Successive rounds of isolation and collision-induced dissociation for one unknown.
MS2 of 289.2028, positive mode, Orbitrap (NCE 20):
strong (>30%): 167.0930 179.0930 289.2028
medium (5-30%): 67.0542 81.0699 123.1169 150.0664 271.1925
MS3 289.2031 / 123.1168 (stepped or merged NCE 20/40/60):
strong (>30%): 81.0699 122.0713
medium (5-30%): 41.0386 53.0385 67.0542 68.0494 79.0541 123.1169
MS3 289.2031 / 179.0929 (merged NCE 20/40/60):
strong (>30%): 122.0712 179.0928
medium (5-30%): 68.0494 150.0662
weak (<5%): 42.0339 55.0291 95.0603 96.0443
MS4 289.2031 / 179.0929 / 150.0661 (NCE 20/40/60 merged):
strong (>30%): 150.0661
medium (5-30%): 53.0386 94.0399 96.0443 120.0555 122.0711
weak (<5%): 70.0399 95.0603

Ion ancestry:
C16H25N4O+, minus C7H10N4O gives C9H15+
C16H25N4O+, minus C8H14 gives C8H11N4O+, minus CH3N gives C7H8N3O+
{"adduct": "[M+H]+", "formula": "C16H24N4O", "smiles": "O=C(NC1CC1C1CCCCC1)C1CCCn2ncnc21"}
